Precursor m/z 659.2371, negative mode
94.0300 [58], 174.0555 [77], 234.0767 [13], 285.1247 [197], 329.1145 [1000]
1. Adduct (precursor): [2M-H]-
2. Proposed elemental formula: C17H18N2O5
3. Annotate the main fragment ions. 329.1145 C17H17N2O5-; 285.1247 C16H17N2O3-; 174.0555 C10H8NO2-; 94.0300 C5H4NO-
4. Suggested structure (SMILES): O=C(O)C1CCCN(C(=O)c2ccc(Cn3ccccc3=O)o2)C1
5. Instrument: Bruker timsTOF Pro 2
6. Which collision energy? 40 eV
7. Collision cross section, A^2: 247.2
